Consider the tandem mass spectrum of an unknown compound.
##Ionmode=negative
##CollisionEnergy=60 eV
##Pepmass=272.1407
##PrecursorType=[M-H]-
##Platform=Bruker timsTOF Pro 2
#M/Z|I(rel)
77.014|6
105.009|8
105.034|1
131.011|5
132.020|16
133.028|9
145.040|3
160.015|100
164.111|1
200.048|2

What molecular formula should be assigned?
C15H19N3O2
Best-matching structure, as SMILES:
Cc1noc2ncc(NC(=O)CCC3CCCC3)cc12
